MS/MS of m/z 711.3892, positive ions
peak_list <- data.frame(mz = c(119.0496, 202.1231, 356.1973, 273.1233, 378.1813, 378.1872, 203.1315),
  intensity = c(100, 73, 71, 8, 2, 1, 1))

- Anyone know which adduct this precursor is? [2M+H]+
- exact_mass_neutral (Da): 355.1896
- what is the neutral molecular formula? C20H25N3O3
- Identify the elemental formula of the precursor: C40H51N6O6+
- Resolved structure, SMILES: c1cc(C)ccc1C(=O)N1CCCCC1c1nnc(C2CCOCC2)o1
- Instrument: Bruker timsTOF Pro 2
- Collision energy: 40 eV
- Collision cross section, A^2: 277.9
